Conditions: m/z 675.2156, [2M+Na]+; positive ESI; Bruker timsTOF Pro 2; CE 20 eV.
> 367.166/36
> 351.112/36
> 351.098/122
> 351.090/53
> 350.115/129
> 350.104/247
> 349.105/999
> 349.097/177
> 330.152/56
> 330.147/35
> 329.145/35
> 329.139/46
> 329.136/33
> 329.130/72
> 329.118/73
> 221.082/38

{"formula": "C15H22N2O2S2"}
